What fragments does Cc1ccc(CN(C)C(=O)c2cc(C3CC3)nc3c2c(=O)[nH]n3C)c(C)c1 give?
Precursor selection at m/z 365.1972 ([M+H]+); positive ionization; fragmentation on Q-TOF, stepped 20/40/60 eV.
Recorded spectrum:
91.0552  0.091 = C7H7+, 104.0627  0.025 = C8H8+, 117.0708  0.032 = C9H9+, 119.0866  1.000 = C9H11+, 175.0749  0.049, 247.1197  0.270 = C12H15N4O2+, 365.1983  0.243 = C21H25N4O2+
Ion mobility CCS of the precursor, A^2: 189.6
